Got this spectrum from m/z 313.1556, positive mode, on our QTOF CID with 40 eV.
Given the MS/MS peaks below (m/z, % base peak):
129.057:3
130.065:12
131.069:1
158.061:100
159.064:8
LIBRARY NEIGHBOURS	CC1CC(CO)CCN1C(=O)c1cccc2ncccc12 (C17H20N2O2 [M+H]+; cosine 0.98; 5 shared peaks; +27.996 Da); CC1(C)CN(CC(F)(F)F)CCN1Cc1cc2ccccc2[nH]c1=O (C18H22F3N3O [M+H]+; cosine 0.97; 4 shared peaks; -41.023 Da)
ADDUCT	[M+H]+
CANDIDATE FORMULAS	C17H25ClO3 (-2.9 ppm), C18H20N2O3 (+3.0 ppm), C15H24ClF3O (+5.0 ppm); 36 CHNOPSFCl formulas within 10 ppm
FORMULA	C18H20N2O3
PRECURSOR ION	C18H21N2O3+
FRAGMENTS	158.061 C10H8NO+; 130.065 C9H8N+
SMILES	O=C(c1cccc2ncccc12)N1CCC(C(=O)OCC)CC1
